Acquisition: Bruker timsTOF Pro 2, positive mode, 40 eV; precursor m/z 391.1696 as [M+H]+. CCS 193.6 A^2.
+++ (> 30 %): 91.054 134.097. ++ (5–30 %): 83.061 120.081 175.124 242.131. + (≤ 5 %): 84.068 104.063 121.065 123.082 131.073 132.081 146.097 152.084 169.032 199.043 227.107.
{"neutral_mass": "390.1613", "precursor_ion": "C20H27N2O4S+", "fragments": "175.124 C11H15N2+; 134.097 C9H12N+; 120.081 C8H10N+; 91.054 C7H7+; 83.061 C4H7N2+", "diagnostic_ions": "91.054 = benzyl/tropylium", "formula": "C20H26N2O4S", "rdbe": "9", "groups": "methoxy, tertiary amine, sulfonamide, benzene ring, piperazine", "smiles": "COc1cc(S(=O)(=O)N2CCN(Cc3ccccc3)CC2)c(OC)cc1C"}
